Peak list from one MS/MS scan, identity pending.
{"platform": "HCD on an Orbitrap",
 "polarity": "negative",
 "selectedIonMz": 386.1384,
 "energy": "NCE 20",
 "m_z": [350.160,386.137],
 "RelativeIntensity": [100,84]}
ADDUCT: [M+Cl]-
NEUTRAL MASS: 351.1695
FORMULA: C19H21N5O2
GROUPS: amide; alcohol; benzene ring; pyrazole
SMILES: O=C(NC1CC(Cn2cccn2)CC1O)c1cccc(-c2ccn[nH]2)c1
